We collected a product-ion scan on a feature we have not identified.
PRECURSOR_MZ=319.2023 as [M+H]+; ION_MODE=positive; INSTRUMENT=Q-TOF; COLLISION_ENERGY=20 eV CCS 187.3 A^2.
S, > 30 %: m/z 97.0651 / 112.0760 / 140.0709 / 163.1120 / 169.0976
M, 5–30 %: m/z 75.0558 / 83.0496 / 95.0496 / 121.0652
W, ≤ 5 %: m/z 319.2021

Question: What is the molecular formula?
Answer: C18H26N2O3
Question: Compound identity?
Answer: N-[(2-methyl-4-propoxyphenyl)methyl]-6-oxa-1-azaspiro[3.4]octane-1-carboxamide
Question: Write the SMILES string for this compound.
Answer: CCCOc1ccc(CNC(=O)N2CCC23CCOC3)c(C)c1
